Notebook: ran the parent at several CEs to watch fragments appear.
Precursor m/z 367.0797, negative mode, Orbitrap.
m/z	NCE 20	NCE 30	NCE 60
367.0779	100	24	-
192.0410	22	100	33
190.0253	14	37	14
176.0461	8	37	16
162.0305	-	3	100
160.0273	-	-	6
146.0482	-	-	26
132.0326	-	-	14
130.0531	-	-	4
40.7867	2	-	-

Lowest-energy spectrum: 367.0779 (C16H11N6O5-) on top. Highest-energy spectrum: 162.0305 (C7H4N3O2-) on top.
{"adduct": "[M-H]-", "formula": "C16H12N6O5", "class": "Organoheterocyclic compounds / Benzimidazoles", "smiles": "O=[N+]([O-])c1ccc2nc(COCc3nc4ccc([N+](=O)[O-])cc4[nH]3)[nH]c2c1"}
